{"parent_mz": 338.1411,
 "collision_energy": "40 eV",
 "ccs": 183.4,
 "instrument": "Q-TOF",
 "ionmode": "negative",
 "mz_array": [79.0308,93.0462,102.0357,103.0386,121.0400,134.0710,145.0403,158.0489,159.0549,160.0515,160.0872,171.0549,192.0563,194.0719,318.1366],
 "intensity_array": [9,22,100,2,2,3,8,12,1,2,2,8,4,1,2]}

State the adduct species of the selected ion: [M-H]-. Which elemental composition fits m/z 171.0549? C10H7N2O-. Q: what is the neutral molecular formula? C18H18FN5O. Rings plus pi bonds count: 12. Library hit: 3-cyano-N-{[(2S,4S)-4-fluoro-1-[(pyrimidin-5-yl)methyl]pyrrolidin-2-yl]methyl}benzamide. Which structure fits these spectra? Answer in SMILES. N#Cc1cccc(C(=O)NCC2CC(F)CN2Cc2cncnc2)c1.
